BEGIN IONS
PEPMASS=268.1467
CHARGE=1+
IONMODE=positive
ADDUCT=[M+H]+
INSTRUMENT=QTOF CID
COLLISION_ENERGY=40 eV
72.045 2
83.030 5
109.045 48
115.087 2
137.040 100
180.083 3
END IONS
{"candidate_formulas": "C10H19F2N3O3 (-0.1 ppm), C11H23FNO3P (-2.0 ppm), C12H23ClFNO2 (-2.7 ppm), C13H18FN3O2 (+4.2 ppm); 11 CHNOPSFCl formulas within 10 ppm", "formula": "C13H18FN3O2", "groups": "amide; urea; benzene ring; aryl fluoride", "smiles": "Cc1cc(F)ccc1C(=O)NCCNC(=O)N(C)C"}
